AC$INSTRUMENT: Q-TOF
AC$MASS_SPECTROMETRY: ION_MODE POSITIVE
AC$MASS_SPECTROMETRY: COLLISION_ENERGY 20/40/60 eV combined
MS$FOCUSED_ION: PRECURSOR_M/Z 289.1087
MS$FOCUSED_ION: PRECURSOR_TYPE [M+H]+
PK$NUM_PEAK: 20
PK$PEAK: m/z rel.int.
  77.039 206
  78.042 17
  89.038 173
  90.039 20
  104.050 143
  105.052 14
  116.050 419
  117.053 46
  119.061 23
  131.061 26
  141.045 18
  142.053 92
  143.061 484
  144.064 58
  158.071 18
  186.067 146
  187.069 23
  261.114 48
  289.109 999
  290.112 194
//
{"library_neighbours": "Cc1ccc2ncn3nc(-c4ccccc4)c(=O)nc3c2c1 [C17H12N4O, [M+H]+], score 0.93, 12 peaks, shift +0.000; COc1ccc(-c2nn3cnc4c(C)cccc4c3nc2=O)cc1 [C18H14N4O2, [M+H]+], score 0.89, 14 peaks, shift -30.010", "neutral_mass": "288.1011", "candidate_formulas": "C17H12N4O (+1.1 ppm), C13H17FO6 (+1.8 ppm), C13H20O5S (-6.0 ppm); 37 CHNOPSFCl formulas within 10 ppm", "formula": "C17H12N4O", "precursor_ion": "C17H13N4O+", "fragments": "261.114 C16H13N4+; 77.039 C6H5+", "diagnostic_ions": "77.039 = phenyl", "groups": "benzene ring; pyrimidine", "smiles": "Cc1cccc2c1ncn1c(=O)c(-c3ccccc3)nnc21"}
